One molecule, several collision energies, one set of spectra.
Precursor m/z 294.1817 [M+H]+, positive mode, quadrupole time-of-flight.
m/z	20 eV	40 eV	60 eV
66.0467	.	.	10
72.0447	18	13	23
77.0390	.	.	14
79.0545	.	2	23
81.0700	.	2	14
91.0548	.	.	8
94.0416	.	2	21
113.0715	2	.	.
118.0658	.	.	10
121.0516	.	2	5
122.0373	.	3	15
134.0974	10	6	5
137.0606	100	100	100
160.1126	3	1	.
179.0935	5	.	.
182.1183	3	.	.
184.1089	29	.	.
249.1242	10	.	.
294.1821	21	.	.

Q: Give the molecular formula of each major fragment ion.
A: 184.1089 C8H14N3O2+, 137.0606 C8H9O2+, 81.0700 C6H9+, 79.0545 C6H7+, 77.0390 C6H5+, 72.0447 C3H6NO+
Q: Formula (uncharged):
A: C15H23N3O3
Q: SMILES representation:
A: CCc1cc(C)c(C(=O)N2CCN(C(=O)N(C)C)CC2)o1
Q: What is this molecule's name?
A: 4-(5-ethyl-3-methylfuran-2-carbonyl)-N,N-dimethylpiperazine-1-carboxamide
